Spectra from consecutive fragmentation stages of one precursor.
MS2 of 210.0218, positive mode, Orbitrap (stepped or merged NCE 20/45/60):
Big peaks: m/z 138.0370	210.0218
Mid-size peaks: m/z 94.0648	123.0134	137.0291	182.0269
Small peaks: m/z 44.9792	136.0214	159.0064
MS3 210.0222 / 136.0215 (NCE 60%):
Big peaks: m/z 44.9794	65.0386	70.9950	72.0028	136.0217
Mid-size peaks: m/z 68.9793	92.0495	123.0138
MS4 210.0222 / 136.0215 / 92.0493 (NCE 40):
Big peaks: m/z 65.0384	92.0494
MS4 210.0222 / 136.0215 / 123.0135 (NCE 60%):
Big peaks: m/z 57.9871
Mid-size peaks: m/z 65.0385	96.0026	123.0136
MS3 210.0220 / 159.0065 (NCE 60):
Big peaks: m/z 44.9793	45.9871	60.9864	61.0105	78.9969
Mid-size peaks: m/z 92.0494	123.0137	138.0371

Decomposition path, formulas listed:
C9H8NO3S+, minus C2H2O3 gives C7H6NS+, minus CS gives C6H6N+
C9H8NO3S+, minus C2H2O3 gives C7H6NS+, minus CH gives C6H5NS+
C9H8NO3S+, minus H5NS gives C9H3O3+
{"adduct": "[M+H]+", "formula": "C9H7NO3S", "smiles": "Cc1sc(-c2ccco2)nc1C(=O)O"}
